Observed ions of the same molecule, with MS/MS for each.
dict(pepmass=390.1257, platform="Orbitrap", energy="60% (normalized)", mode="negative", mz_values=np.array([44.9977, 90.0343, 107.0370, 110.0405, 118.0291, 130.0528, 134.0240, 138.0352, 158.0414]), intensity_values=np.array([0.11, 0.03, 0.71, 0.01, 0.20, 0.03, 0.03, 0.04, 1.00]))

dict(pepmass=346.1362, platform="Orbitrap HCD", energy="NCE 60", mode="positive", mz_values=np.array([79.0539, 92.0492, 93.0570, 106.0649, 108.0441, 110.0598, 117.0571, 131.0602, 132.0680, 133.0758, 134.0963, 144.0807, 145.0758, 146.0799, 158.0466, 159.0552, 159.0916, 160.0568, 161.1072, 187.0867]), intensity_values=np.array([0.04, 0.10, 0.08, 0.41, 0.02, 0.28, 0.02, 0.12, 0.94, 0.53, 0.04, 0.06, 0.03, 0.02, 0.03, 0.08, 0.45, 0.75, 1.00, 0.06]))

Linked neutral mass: 345.1275 from 390.1257 as [M+HCOO]-; 345.1289 from 346.1362 as [M+H]+
- MolecularFormula: C18H17F2N3O2
- Write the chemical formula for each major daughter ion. from the [M+HCOO]- precursor, 118.0291 C7H4NO-, 107.0370 C6H5NO-, 90.0343 C6H4N-
- Report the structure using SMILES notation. CCn1cc(NC(=O)Nc2ccc(OC(F)F)cc2)c2ccccc21
